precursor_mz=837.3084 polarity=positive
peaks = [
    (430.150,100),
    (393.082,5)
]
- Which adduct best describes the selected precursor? [2M+Na]+
- what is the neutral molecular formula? C21H21N5O4
- MS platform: Bruker timsTOF Pro 2
- Which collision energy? 40 eV
- CCS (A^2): 278.3
